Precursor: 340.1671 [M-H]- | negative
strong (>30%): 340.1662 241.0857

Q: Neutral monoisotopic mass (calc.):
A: 341.1739
Q: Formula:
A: C19H23N3O3
Q: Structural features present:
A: amide; benzene ring; pyrazole
Q: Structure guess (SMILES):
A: O=C(Nc1ccc(OCC2CCOCC2)cc1)c1cc(C2CC2)[nH]n1
Q: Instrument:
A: Bruker timsTOF Pro 2
Q: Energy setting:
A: stepped 20/40/60 eV
Q: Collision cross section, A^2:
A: 211.3
